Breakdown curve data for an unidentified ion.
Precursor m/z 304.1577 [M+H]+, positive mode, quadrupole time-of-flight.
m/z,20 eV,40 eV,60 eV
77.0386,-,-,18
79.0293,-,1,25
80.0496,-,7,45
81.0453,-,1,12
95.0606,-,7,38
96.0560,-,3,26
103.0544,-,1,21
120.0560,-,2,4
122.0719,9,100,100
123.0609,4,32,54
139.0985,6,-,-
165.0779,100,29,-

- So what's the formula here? C15H18FN5O
- Please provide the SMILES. Cc1ccc(CNC(=O)NCCNc2ncccn2)cc1F
